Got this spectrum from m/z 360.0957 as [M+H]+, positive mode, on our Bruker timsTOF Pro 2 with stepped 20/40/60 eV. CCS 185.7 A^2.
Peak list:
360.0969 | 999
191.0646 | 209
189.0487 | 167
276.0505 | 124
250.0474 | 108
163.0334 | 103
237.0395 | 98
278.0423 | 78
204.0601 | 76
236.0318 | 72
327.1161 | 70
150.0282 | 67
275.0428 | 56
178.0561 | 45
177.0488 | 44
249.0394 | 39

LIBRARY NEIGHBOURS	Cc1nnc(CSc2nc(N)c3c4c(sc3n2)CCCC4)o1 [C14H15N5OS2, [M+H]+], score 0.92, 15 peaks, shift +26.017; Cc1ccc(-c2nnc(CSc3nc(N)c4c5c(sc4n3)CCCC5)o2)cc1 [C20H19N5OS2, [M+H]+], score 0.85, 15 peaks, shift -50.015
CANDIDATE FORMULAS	C8H10F5N9O2 (+1.8 ppm), C16H17N5OS2 (+2.7 ppm), C15H16F3N3O2S (-8.7 ppm), C17H14FN3O5 (-9.3 ppm); 108 CHNOPSFCl formulas within 10 ppm
FORMULA	C16H17N5OS2
GROUPS	thioether, thiophene, pyrimidine
SMILES	Nc1nc(SCc2nnc(C3CC3)o2)nc2sc3c(c12)CCCC3
